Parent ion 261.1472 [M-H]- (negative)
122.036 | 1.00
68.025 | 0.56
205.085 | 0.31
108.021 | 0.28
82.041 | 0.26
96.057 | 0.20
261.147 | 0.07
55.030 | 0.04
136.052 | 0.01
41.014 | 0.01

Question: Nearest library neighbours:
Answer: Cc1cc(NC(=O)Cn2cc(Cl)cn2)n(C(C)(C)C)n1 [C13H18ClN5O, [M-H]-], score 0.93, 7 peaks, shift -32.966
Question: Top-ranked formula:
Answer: C12H18N6O
Question: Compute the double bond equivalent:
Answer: 7
Question: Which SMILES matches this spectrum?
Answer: Cc1cc(NC(=O)Cn2cncn2)n(C(C)(C)C)n1
Question: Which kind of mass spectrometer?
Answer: Orbitrap ID-X
Question: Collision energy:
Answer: NCE 45
